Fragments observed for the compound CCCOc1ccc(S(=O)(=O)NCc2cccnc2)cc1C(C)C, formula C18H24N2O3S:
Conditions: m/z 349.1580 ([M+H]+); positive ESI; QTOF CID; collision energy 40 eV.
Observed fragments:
Ion m/z, norm. int., annotation
107.061, 1.00, C6H7N2+
108.068, 0.30, C6H8N2+
79.042, 0.29, C5H5N+
349.158, 0.23, C18H25N2O3S+
307.111, 0.22, C15H19N2O3S+
135.081, 0.16, C9H11O+
92.050, 0.14, C6H6N+
278.073, 0.11, C13H14N2O3S+
291.080, 0.11, C14H15N2O3S+
121.065, 0.07, 
177.128, 0.05, C12H17O+
151.076, 0.05, 
305.096, 0.05, C15H17N2O3S+
199.043, 0.04, C9H11O3S+
265.065, 0.04, C12H13N2O3S+
163.112, 0.03, C11H15O+
